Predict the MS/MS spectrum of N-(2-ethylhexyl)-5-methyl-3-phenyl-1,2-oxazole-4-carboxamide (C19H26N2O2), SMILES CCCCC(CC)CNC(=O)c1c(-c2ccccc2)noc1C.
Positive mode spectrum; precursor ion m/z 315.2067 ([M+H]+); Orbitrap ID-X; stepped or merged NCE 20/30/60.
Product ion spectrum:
| m/z | rel. int. |
|---|---|
| 43.0177 | 8 |
| 57.0697 | 2 |
| 77.0386 | 2 |
| 95.0487 | 6 |
| 105.0443 | 2 |
| 116.0490 | 9 |
| 139.0500 | 3 |
| 144.0442 | 100 |
| 186.0549 | 39 |
| 315.2067 | 56 |
